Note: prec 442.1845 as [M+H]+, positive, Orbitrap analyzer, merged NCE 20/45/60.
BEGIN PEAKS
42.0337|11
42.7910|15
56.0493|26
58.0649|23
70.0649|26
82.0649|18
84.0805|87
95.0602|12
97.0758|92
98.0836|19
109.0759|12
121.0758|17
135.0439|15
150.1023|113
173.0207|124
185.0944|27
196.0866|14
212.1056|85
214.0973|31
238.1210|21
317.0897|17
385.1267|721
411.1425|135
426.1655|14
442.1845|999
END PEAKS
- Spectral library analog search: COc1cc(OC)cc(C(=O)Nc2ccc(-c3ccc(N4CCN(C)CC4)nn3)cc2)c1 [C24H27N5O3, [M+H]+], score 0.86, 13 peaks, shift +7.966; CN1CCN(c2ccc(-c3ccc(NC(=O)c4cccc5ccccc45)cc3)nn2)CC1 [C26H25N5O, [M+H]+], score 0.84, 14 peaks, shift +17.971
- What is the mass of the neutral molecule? 441.1776
- Formula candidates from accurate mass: C16H32Cl2F3N3O3 (-0.1 ppm), C23H22F3N5O (-1.0 ppm), C18H32ClNO9 (+1.5 ppm), C12H24F5N7O5 (+3.0 ppm), C15H29ClF5N5S (+4.5 ppm); 74 CHNOPSFCl formulas within 5 ppm
- Deduce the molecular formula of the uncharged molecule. C23H22F3N5O
- List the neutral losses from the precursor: CH5N (methylamine) to 411.1425
- Identify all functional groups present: amide; tertiary amine; benzene ring; piperazine; trifluoromethyl
- SMILES: CN1CCN(c2ccc(-c3cccc(NC(=O)c4ccc(C(F)(F)F)cc4)c3)nn2)CC1
